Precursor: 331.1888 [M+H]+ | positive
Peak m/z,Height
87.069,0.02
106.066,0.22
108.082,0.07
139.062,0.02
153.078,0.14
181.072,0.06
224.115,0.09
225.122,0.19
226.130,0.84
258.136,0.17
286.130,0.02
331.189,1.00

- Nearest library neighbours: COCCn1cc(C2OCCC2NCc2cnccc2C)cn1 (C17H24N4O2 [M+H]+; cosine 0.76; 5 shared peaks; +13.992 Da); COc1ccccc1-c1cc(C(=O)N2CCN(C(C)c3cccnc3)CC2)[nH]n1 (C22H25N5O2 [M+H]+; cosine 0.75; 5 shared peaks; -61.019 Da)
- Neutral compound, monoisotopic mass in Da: 330.1804
- Assigned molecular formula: C16H22N6O2
- Canonical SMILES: CC(c1ccccn1)N1CCn2c(nn(CC(=O)N(C)C)c2=O)C1
- Instrument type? Bruker timsTOF Pro 2
- CE: 20 eV
- Collision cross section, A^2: 172.4
